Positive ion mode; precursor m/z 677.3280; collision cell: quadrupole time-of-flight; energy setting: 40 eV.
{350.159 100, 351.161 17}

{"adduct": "[2M+Na]+", "formula": "C17H21N5O2", "fragments": "350.159 C17H21N5NaO2+", "rdbe": "10"}
